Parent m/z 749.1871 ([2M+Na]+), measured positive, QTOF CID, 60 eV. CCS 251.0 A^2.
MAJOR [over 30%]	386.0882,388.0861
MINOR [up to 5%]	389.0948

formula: C17H18ClN3O4
precursor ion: C34H36Cl2N6NaO8+
